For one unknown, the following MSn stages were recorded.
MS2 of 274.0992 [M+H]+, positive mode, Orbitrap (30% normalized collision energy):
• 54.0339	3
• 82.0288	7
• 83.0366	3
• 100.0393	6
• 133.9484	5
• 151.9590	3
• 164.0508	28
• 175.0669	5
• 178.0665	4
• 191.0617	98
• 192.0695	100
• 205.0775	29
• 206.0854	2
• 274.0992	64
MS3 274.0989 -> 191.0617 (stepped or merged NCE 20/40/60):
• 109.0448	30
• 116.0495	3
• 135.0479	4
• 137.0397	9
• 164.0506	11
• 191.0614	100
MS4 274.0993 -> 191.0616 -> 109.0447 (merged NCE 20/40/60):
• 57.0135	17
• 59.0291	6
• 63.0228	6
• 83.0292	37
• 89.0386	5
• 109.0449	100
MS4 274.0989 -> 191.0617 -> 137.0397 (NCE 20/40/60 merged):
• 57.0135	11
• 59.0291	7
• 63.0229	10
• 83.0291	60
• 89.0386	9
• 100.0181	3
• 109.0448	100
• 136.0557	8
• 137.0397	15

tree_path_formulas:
C14H13FN3O2+ -(C4H5NO)-> C10H8FN2O+ -(C3H2N2O)-> C7H6F+
C14H13FN3O2+ -(C4H5NO)-> C10H8FN2O+ -(C2H2N2)-> C8H6FO+
Formula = C14H12FN3O2
Smiles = Cn1nccc1-c1ccc(F)cc1OCc1ccon1
